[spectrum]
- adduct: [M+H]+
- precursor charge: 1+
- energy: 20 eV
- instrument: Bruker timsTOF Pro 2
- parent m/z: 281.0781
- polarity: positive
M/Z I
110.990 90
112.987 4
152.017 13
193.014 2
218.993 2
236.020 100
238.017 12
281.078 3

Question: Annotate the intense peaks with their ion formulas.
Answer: 236.020 C11H10NOS2+, 152.017 C7H6NOS+, 110.990 C5H3OS+
Question: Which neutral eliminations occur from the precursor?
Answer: C2H7N (dimethylamine or ethylamine) to 236.020
Question: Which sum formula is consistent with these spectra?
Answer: C13H16N2OS2
Question: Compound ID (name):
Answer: N-[2-(dimethylamino)-2-(thiophen-2-yl)ethyl]thiophene-2-carboxamide
Question: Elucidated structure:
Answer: CN(C)C(CNC(=O)c1cccs1)c1cccs1
